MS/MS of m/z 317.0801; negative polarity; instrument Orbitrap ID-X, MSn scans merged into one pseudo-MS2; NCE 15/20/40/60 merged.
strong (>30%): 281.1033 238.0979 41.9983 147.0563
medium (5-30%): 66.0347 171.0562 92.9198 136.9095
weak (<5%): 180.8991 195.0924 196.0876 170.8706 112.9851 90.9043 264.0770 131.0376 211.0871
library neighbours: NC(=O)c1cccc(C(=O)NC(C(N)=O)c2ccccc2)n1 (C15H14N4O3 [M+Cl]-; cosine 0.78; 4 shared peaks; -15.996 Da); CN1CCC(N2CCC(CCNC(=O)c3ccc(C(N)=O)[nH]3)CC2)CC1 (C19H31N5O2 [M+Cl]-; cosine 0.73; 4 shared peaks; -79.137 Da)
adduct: [M+Cl]-
formula: C15H14N4O2
fragments: 281.1033 C15H13N4O2-; 238.0979 C14H12N3O-; 195.0924 C13H11N2-; 171.0562 C10H7N2O-; 147.0563 C8H7N2O-; 66.0347 C4H4N-; 41.9983 CNO-
neutral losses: ClH (hydrogen chloride) to 281.1033
class: Indoles and derivatives / Indolines
smiles: CC(=C1C(=O)Nc2ccc(NC(N)=O)cc21)c1ccc[nH]1
